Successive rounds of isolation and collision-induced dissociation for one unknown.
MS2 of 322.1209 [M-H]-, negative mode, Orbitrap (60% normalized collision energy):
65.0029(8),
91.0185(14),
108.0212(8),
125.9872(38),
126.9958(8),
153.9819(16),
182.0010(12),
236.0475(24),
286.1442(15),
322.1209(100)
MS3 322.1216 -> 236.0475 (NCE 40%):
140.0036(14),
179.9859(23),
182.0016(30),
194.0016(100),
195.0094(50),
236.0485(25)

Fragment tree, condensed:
C17H21ClNO3- -(C5H10O)-> C12H11ClNO2-
1. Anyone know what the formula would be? C17H22ClNO3
2. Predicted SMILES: O=C(c1ccc(O)c(Cl)c1)N1CCC(C2CCOCC2)CC1
